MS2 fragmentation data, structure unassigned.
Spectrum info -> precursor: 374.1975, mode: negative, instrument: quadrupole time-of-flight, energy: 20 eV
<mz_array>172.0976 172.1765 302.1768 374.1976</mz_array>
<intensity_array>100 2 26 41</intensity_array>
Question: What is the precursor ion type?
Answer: [M-H]-
Question: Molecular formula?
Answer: C21H29NO5
Question: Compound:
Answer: 3-[2-(6-methoxy-1,2,3,4-tetrahydronaphthalen-1-yl)-N-(oxan-4-yl)acetamido]propanoic acid
Question: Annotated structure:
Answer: COc1ccc2c(c1)CCCC2CC(=O)N(CCC(=O)O)C1CCOCC1
